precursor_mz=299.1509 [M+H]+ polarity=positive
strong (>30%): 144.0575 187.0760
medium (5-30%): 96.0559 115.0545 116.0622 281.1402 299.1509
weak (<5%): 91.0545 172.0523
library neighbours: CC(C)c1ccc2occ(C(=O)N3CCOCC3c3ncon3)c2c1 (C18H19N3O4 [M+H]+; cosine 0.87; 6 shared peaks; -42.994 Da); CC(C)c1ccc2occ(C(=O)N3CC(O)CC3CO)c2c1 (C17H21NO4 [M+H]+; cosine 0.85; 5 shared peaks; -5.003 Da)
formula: C16H18N4O2
fragments: 187.0760 C12H11O2+; 116.0622 C9H8+; 115.0545 C9H7+
diagnostic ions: 91.0545 = benzyl/tropylium
smiles: CC(C)c1ccc2occ(C(=O)NCc3ncn(C)n3)c2c1
instrument: Bruker timsTOF Pro 2
collision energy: 20/40/60 eV combined
ccs: 176.9
